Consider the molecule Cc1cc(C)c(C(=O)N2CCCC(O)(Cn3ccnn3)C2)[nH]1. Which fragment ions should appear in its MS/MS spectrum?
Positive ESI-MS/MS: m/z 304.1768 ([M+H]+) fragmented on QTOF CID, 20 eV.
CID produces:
mass = [96.0815, 122.0607, 165.1145, 183.1246, 304.1769]
rel = [71, 999, 136, 699, 57]
ann = ["C6H10N+", "C7H8NO+", "C8H13N4+", "C8H15N4O+", "C15H22N5O2+"]
CCS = 169.2
